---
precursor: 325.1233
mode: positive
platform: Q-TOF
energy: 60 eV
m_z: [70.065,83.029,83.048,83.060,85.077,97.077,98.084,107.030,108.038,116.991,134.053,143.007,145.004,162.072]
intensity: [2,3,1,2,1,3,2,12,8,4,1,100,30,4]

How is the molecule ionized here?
[M+H]+
Chemical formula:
C15H18ClFN4O
Structure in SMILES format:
Cc1nc(CN2CCN(Cc3ccc(F)cc3Cl)CC2)no1
